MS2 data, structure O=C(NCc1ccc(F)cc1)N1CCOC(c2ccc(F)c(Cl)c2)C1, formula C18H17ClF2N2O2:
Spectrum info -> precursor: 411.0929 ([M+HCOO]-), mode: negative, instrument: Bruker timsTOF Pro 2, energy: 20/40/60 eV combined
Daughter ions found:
n,m/e,Relative,ion
1,214.044,100,C10H10ClFNO-
2,365.087,79,C18H16ClF2N2O2-
3,171.002,26,C8H5ClFO-
4,184.033,22,C9H8ClFN-
5,194.038,5,C10H9ClNO-
6,156.986,3,C7H3ClFO-
7,148.057,3,C9H7FN-
CCS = 193.9
